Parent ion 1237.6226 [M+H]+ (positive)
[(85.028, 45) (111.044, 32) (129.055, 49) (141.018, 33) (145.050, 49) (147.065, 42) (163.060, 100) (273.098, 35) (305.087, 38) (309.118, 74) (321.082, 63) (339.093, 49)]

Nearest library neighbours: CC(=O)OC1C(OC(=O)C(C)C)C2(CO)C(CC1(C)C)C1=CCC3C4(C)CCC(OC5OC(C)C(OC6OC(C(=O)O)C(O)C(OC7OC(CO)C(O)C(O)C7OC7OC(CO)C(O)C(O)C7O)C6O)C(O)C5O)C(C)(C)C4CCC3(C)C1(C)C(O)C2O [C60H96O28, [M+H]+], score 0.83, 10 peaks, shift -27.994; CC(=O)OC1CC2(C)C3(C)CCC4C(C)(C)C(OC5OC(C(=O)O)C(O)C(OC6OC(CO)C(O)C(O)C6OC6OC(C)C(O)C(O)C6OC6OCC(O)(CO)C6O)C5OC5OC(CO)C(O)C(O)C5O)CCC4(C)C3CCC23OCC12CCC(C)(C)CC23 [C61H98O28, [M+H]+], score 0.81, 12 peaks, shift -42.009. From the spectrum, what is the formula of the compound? C59H96O27. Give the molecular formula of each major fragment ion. 321.082 C12H17O10+, 309.118 C12H21O9+, 163.060 C6H11O5+. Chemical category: Prenol lipids / Terpene glycosides. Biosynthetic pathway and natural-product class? Terpenoids / Triterpenoids. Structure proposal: OC1C(O)C(OC2C(OC3CCC4(C)C(CCC5(C)C4CCC46OCC7(CCC(C)(C)CC74)C(O)CC56C)C3(C)C)OC(C(=O)O)C(O)C2OC2OC(CO)C(O)C(O)C2OC2OC(C)C(O)C(O)C2O)OC(CO)C1OC1OCC(O)C(O)C1O. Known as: Primulic acid 2. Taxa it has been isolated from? Primula veris. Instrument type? Orbitrap ID-X. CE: 20% (normalized).
